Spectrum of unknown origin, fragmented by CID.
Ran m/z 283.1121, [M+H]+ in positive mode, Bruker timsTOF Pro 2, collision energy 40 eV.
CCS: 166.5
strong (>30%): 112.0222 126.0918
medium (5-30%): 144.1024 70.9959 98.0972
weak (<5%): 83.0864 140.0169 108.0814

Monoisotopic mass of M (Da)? 282.1038
Which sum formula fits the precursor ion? C13H19N2O3S+
Assigned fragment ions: 144.1024 C7H14NO2+; 126.0918 C7H12NO+; 112.0222 C5H6NS+; 98.0972 C6H12N+; 83.0864 C6H11+
Propose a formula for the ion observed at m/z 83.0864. C6H11+
Which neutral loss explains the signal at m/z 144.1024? C6H5NOS
Provide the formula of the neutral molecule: C13H18N2O3S
Degree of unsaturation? 6
Q: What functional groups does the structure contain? carboxylic acid; amide; piperidine; thiazole
2D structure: Cc1nc(CC(=O)N2CCC(C(=O)O)CC2C)cs1
Name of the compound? rac-(2R,4R)-2-methyl-1-[2-(2-methyl-1,3-thiazol-4-yl)acetyl]piperidine-4-carboxylic acid
